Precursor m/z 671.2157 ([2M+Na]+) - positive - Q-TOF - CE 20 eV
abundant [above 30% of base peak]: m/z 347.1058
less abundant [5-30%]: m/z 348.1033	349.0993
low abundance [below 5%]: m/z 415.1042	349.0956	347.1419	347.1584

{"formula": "C15H20N2O4S"}
